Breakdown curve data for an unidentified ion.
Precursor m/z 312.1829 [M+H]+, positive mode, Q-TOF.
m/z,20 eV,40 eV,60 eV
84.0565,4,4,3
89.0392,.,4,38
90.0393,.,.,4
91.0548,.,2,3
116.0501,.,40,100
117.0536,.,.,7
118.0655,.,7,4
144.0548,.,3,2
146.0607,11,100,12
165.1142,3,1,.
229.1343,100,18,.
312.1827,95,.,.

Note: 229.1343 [C14H17N2O+] is the top peak at low CE, replaced by 116.0501 [C8H6N+] once the energy is high.
1. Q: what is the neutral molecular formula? C17H21N5O
2. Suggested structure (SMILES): COc1ccc(C#N)cc1CN1CCCCC1c1n[nH]c(C)n1
